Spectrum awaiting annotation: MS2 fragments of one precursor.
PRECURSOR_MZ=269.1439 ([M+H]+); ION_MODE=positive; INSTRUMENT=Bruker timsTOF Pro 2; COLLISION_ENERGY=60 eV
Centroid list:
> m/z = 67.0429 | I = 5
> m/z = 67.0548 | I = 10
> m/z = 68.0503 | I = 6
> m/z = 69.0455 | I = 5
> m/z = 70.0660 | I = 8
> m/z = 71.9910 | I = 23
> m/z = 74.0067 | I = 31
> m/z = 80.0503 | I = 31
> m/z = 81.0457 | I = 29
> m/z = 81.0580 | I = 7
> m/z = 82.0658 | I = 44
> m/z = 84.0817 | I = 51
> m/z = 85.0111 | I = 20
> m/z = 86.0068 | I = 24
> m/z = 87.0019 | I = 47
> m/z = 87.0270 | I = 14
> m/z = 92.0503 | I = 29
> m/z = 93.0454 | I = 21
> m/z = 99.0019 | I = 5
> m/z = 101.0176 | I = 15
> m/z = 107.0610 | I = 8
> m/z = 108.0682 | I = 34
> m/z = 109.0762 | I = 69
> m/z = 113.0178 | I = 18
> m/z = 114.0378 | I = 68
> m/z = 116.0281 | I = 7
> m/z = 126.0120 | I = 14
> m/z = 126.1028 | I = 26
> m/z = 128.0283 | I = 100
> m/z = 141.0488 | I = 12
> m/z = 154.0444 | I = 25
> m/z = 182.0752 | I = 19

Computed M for [M+H]+: 269.1439 - 1.0073 = 268.1366
Searched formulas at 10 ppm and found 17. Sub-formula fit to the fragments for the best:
C10H25N2O2PS -3.0 ppm, 61%
C12H20N4OS +3.1 ppm, 100%
C9H18F2N4O3 +7.2 ppm, 58%
C14H21ClN2O +8.9 ppm, 65%
Second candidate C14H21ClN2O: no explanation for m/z 87.0019. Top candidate C12H20N4OS: C2H3N2S+.
Going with C12H20N4OS here - most fragments fit it, +3.1 ppm off, RDBE 5.
Proposed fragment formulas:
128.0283 C4H6N3S+, loss of C8H15NO
109.0762 C6H9N2+, loss of C6H12N2OS
87.0019 C2H3N2S+, loss of C10H18N2O
84.0817 C5H10N+, loss of C7H11N3OS; tetrahydropyridinium (piperidine type)
82.0658 C5H8N+, loss of C7H13N3OS
Confirmed: CCCC(=O)NC1CCCN(c2nc(C)ns2)C1 (C12H20N4OS).
